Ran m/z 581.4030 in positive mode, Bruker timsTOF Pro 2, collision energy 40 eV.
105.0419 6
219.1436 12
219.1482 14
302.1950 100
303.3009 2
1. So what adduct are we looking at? [2M+Na]+
2. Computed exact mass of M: 279.2059
3. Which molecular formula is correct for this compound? C14H25N5O
4. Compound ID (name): N-[1-(1-cyclopropyl-1H-1,2,3,4-tetrazol-5-yl)ethyl]-2-propylpentanamide
5. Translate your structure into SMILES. CCCC(CCC)C(=O)NC(C)c1nnnn1C1CC1
